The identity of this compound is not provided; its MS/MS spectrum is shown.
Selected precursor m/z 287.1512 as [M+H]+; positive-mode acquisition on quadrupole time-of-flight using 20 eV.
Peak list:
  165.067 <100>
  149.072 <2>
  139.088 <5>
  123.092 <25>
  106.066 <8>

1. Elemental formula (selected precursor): C15H19N4O2+
2. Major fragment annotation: 165.067 C8H9N2O2+, 123.092 C7H11N2+, 106.066 C7H8N+
3. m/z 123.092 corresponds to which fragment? C7H11N2+
4. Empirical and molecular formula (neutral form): C15H18N4O2
5. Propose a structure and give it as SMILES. COc1ccc(C)nc1NC(=O)NC(C)c1ccccn1
